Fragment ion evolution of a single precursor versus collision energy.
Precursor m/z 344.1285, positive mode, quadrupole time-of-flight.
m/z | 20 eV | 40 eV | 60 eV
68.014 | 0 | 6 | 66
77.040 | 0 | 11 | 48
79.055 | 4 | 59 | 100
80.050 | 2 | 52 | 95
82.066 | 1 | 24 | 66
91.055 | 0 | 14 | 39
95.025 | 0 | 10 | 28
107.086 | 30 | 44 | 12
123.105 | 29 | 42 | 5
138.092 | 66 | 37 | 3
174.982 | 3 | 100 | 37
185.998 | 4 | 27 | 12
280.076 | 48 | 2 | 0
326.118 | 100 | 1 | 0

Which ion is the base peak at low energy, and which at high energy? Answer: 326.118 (C14H20N3O4S+) and 79.055 (C6H7+), respectively.
Q: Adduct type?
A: [M+H]+
Q: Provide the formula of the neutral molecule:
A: C14H21N3O5S
Q: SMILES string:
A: CCOC(=O)c1cn[nH]c1S(=O)(=O)N1CCC2CCC(O)C1C2
Q: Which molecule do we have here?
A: ethyl 5-({8-hydroxy-2-azabicyclo[3.3.1]nonan-2-yl}sulfonyl)-1H-pyrazole-4-carboxylate
